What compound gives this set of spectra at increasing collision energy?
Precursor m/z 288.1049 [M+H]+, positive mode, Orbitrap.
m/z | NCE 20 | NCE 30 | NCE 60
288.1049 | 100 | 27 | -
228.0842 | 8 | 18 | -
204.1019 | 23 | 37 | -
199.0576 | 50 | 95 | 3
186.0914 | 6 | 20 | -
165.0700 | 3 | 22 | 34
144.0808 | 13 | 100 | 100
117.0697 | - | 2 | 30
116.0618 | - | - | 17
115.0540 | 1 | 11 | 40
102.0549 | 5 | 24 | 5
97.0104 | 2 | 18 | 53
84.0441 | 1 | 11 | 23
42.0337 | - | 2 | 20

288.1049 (C16H18NO2S+) is most intense at low collision energy but is overtaken by 144.0808 (C10H10N+) at high collision energy.
{"formula": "C16H17NO2S", "smiles": "O=C(O)CCN1CCc2ccccc2C1c1cccs1"}
